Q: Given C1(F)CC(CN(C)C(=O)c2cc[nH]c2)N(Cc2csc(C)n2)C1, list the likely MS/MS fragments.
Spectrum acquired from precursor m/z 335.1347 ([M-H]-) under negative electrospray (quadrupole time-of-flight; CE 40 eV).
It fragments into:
66.036 | 93; 98.008 | 77; 123.057 | 564 "C6H7N2O-"; 135.056 | 87 "C7H7N2O-"; 181.100 | 73; 224.118 | 720; 315.127 | 230 "C16H19N4OS-"; 335.134 | 1000 "C16H20FN4OS-"
